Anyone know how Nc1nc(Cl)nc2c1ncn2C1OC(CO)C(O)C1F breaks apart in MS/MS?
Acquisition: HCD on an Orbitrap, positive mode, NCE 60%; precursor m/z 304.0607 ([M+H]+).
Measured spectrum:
134.0458 <100> "C5H4N5+"
170.0226 <68> "C5H5ClN5+"
152.0564 <20>
45.0333 <12> "C2H5O+"
107.0349 <10>
73.0281 <8> "C3H5O2+"
135.0299 <6>
69.0332 <5> "C4H5O+"
61.0445 <3> "C3H6F+"
63.0238 <2> "C2H4FO+"
41.0384 <2> "C3H5+"
